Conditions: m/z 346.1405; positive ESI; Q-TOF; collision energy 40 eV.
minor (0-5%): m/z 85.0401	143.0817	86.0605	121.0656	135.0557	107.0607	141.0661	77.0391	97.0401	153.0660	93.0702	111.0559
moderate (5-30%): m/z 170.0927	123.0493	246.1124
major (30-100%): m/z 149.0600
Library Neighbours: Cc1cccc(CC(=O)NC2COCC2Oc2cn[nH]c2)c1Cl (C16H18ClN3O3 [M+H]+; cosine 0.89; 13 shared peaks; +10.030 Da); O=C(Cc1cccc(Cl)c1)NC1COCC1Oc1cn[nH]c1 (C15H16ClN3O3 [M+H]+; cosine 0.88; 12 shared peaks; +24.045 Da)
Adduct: [M+H]+
Neutral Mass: 345.1325
Formula: C17H19N3O5
Smiles: O=C(Cc1ccc2c(c1)OCCO2)NC1COCC1Oc1cn[nH]c1
